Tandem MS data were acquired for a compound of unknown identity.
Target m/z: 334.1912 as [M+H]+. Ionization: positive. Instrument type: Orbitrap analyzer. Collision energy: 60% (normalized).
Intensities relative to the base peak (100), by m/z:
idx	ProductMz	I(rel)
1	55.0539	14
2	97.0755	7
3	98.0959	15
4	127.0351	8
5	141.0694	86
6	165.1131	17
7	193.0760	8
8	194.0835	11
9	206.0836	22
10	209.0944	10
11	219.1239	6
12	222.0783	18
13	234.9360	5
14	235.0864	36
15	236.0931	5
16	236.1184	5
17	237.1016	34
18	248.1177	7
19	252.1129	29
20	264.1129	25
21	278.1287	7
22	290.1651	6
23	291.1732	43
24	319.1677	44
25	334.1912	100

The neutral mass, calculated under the [M+H]+ assumption, is 334.1912 - 1.0073 = 333.1839 Da.
Within 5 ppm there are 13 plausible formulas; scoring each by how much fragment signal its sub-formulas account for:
C13H24F5N3O -0.1 ppm, 65%
C21H23N3O -0.6 ppm, 90%
C11H21F2N9O +0.6 ppm, 81%
C13H27N5O3S +1.4 ppm, 55%
C21H23N3O (-0.6 ppm, RDBE 12) gives the best fit to the product ions.
Top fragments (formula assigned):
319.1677 C20H21N3O+, loss of a methyl radical (CH3)
264.1129 C16H14N3O+, loss of C5H10
252.1129 C15H14N3O+, loss of C6H10
237.1016 C15H13N2O+, loss of C6H11N
235.0864 C15H11N2O+, loss of C6H13N
222.0783 C14H10N2O+, loss of C7H14N
206.0836 C14H10N2+, loss of C7H14NO
The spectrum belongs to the C21H23N3O compound c1(N2CCCC(C)C2)nc(-c2ccc(OC)cc2)nc2ccccc12.
